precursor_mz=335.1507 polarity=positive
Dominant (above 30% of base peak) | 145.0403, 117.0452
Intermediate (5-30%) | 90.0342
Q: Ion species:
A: [M+H]+
Q: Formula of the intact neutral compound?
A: C19H18N4O2
Q: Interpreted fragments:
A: 145.0403 C8H5N2O+; 117.0452 C7H5N2+; 90.0342 C6H4N+
Q: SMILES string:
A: CN(C(=O)c1cccc2[nH]ncc12)C1CCN(c2ccccc2)C1=O
Q: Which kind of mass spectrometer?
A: Bruker timsTOF Pro 2
Q: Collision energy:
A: 40 eV
Q: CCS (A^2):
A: 181.8
